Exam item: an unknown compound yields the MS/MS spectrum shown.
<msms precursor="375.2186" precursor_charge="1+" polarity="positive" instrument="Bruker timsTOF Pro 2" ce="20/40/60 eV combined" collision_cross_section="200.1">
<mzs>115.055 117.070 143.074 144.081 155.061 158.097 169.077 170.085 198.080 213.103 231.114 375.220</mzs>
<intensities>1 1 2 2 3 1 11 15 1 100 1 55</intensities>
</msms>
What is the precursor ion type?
[M+H]+
Neutral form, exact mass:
374.2107
Report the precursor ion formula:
C23H27N4O+
Key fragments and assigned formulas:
213.103 C13H13N2O+; 170.085 C11H10N2+; 169.077 C11H9N2+; 155.061 C10H7N2+
Note: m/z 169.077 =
C11H9N2+
Product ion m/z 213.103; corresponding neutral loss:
C10H14N2
Neutral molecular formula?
C23H26N4O
What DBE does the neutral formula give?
13
Which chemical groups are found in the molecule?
amide; benzene ring; pyridine; piperidine; pyrazole
SMILES:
Cc1cc(C)cc(-n2nc(C(=O)N3CCC(c4ccncc4)CC3)cc2C)c1
